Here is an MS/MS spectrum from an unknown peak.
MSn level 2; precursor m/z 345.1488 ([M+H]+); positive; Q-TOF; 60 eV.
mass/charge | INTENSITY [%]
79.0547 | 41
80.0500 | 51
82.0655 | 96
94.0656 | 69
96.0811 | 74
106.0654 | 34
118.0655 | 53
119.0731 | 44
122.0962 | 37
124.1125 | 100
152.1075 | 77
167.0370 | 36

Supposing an [M+H]+ ion, M works out to 345.1488 - 1.0073 = 344.1415 Da.
71 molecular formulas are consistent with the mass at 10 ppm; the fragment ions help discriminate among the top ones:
C16H20N6OS -1.2 ppm, 100%
C13H18F2N6O3 +2.0 ppm, 100%
C17H26Cl2N2O -2.0 ppm, 100%
C15H24N2O5S +2.7 ppm, 100%
C18H21ClN4O +3.3 ppm, 100%
Fragment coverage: C18H21ClN4O equals C16H20N6OS. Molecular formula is C18H21ClN4O (+3.3 ppm, RDBE 10).
Peak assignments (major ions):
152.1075 C9H14NO+, loss of C9H8ClN3
124.1125 C8H14N+, loss of C10H8ClN3O
96.0811 C6H10N+, loss of C12H12ClN3O
94.0656 C6H8N+, loss of C12H14ClN3O
82.0655 C5H8N+, loss of C13H14ClN3O
Substructures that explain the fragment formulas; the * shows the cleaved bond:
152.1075 *C(=O)C1CCN(C2CC2)CC1
124.1125 *C1CCN(C2CC2)CC1
Formula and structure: C18H21ClN4O; O=C(Nc1cccc(Cl)c1-n1cccn1)C1CCN(C2CC2)CC1
